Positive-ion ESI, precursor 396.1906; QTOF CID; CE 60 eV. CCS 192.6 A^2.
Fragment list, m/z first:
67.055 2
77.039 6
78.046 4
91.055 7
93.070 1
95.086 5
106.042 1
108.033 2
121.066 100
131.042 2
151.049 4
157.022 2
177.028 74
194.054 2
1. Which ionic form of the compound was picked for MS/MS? [M+H]+
2. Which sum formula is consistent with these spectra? C20H24F3N3O2
3. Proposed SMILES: FC(F)(F)Cn1cc(C(=O)NCC2(c3ccc(OC)cc3)CCCCC2)cn1
